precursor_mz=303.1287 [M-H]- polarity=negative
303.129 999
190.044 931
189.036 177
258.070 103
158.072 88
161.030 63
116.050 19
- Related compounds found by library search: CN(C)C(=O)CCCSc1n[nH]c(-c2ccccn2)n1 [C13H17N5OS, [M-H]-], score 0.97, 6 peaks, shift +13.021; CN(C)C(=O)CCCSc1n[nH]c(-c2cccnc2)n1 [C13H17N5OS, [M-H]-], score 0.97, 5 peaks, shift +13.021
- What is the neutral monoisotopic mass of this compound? 304.1358
- So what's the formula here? C15H20N4OS
- Formula, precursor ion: C15H19N4OS-
- Major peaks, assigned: 258.070 C13H12N3OS-; 190.044 C9H8N3S-; 158.072 C9H8N3-
- Groups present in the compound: amide, thioether, benzene ring
- Compound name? N,N-dimethyl-4-{[5-(4-methylphenyl)-4H-1,2,4-triazol-3-yl]sulfanyl}butanamide
- Compound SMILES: Cc1ccc(-c2nnc(SCCCC(=O)N(C)C)[nH]2)cc1
- Which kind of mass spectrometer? Bruker timsTOF Pro 2
- Collision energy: 20/40/60 eV combined
- Collision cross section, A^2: 176.6
